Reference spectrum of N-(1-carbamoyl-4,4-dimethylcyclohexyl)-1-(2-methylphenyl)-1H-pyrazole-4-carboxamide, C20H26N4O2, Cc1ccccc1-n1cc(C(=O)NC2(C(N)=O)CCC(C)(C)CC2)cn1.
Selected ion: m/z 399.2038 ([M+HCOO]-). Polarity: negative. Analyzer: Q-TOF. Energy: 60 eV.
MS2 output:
106.0665:14[C7H8N-] 116.0504:19 129.0584:7 130.0660:13 131.0618:2[C8H7N2-] 157.0770:100[C10H9N2-] 182.0726:6[C11H8N3-] 194.1182:14 195.1142:9[C10H15N2O2-] 219.1141:6 283.1824:2 335.1869:5[C20H23N4O-]
Ion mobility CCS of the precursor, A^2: 200.0
